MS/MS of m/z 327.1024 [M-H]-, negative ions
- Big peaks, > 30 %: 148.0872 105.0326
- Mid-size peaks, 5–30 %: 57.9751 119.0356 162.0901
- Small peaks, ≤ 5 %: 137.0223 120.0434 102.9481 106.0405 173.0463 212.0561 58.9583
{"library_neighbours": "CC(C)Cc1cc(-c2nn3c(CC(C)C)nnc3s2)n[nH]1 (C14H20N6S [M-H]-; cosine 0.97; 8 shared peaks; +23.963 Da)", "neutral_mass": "328.1106", "formula": "C15H16N6OS", "smiles": "Cc1occc1-c1nnc2sc(-c3cc(CC(C)C)[nH]n3)nn12", "name": "6-(3-isobutyl-1H-pyrazol-5-yl)-3-(2-methyl-3-furyl)[1,2,4]triazolo[3,4-b][1,3,4]thiadiazole", "instrument": "Orbitrap ID-X", "collision_energy": "NCE 60%"}
